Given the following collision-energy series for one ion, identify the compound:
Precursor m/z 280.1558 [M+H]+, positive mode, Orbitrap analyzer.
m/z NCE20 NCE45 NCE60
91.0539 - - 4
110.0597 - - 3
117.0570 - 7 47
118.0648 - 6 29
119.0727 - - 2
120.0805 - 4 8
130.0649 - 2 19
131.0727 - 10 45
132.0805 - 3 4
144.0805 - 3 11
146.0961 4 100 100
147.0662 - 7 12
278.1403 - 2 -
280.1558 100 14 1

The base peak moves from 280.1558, C16H18N5+, at the lowest energy to 146.0961, C10H12N+, at the highest.
Deduce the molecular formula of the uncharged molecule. C16H17N5
Report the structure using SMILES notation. c1ccc(C2CCN(c3ncnc4[nH]ccc34)CC2)nc1
